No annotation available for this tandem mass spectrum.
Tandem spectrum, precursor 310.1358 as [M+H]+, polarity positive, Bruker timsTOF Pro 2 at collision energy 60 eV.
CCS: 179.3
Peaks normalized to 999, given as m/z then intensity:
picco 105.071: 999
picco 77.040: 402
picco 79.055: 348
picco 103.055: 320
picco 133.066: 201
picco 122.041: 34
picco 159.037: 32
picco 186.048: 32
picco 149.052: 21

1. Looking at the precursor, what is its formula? C18H17FN3O+
2. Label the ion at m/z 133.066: C9H9O+
3. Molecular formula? C18H16FN3O
4. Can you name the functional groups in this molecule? amide; benzene ring; pyrazole; aryl fluoride
5. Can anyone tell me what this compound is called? N-[3-(2-fluorophenyl)-1H-pyrazol-4-yl]-2,4-dimethylbenzamide
6. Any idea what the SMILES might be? Cc1ccc(C(=O)Nc2c[nH]nc2-c2ccccc2F)c(C)c1
